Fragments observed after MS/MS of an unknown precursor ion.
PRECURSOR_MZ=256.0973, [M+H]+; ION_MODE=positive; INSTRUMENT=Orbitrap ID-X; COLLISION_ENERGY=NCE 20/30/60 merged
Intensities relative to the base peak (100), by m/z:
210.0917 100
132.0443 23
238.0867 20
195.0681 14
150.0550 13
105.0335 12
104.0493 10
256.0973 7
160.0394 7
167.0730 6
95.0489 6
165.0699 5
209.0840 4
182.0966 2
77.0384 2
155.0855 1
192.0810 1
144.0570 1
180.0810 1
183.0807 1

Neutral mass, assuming [M+H]+: 256.0973 - 1.0073 = 255.0900 Da.
At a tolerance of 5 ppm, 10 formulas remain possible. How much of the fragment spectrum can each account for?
C7H15ClFN5O2 +0.8 ppm, 79%
C6H15FN5O3P +1.4 ppm, 99%
C15H13NO3 +1.9 ppm, 100%
Consensus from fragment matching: C15H13NO3 (+1.9 ppm error, RDBE 10).
The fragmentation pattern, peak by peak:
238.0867 C15H12NO2+, loss of water (H2O)
210.0917 C14H12NO+, loss of formic acid (or H2O + CO) (CH2O2)
195.0681 C13H9NO+, loss of C2H5O2
150.0550 C8H8NO2+, loss of C7H6O
132.0443 C8H6NO+, loss of C7H8O2
105.0335 C7H5O+, loss of C8H9NO2; benzoyl
104.0493 C7H6N+, loss of C8H8O3
Substructures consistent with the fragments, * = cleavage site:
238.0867 *C(=O)Cc1cccc(C(=O)c2ccccc2)c1N
210.0917 *Cc1cccc(C(=O)c2ccccc2)c1N
195.0681 *c1cccc(C(=O)c2ccccc2)c1N
150.0550 *c1cccc(CC(=O)O)c1N
The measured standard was Amfenac (C15H13NO3), SMILES Nc1c(CC(=O)O)cccc1C(=O)c1ccccc1.
